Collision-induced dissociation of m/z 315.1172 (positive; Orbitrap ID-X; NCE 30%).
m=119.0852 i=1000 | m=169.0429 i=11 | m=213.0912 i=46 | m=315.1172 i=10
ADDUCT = [M+H]+
CANDIDATE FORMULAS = C11H24Cl2N4S (+0.2 ppm), C22H15FO (-2.5 ppm), C17H18N2O2S (+3.3 ppm); 25 CHNOPSFCl formulas within 5 ppm
FORMULA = C17H18N2O2S
FRAGMENTS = 119.0852 C9H11+
RDBE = 10
SMILES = Cc1ccc(C)c(CSC2=NCCN2C(=O)c2ccco2)c1
